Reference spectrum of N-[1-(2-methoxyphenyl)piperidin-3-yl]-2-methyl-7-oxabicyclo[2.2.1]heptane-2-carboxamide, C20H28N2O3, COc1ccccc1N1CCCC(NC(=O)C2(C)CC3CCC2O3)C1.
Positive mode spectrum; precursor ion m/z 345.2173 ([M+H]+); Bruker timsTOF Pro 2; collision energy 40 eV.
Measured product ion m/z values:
190.123 Th, 100;
222.149 Th, 45;
162.092 Th, 22;
159.105 Th, 9;
178.123 Th, 8;
174.092 Th, 7;
111.081 Th, 7;
160.076 Th, 6;
93.071 Th, 6;
136.076 Th, 6;
175.099 Th, 6;
345.218 Th, 4;
147.068 Th, 4;
133.053 Th, 3;
130.066 Th, 3;
83.086 Th, 3
Collision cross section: 190.2
